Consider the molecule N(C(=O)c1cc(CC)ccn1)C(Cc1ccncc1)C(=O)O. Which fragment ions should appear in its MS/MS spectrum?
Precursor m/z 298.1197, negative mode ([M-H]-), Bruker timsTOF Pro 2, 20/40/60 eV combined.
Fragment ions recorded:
| m/z | rel. int. |
|---|---|
| 78.0354 | 4 |
| 92.0514 | 100 |
| 104.0509 | 11 |
| 119.0618 | 2 |
| 148.0404 | 12 |
| 149.0720 | 17 |
| 254.1314 | 24 |
| 298.1197 | 11 |
CCS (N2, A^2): 178.1
